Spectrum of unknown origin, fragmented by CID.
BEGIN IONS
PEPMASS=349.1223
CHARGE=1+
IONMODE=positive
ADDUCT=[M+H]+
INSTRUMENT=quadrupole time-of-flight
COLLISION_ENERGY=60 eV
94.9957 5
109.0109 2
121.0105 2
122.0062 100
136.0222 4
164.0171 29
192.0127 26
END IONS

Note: [M+H]+ assumed; M = 349.1223 - 1.0073 = 348.1150 Da.
Mass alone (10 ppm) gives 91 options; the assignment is C17H20N2O4S, error +1.9 ppm, RDBE 9.
Formulas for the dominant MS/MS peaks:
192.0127 C9H6NO2S+, loss of C8H15NO2
164.0171 C8H6NOS+, loss of C9H15NO3
136.0222 C7H6NS+, loss of C10H15NO4
122.0062 C6H4NS+, loss of C11H17NO4
Structure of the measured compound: 3-[1-(3-oxo-3,4-dihydro-2H-1,4-benzothiazine-6-carbonyl)piperidin-2-yl]propanoic acid, C17H20N2O4S, C(=O)(O)CCC1CCCCN1C(=O)c1ccc2c(c1)NC(=O)CS2.
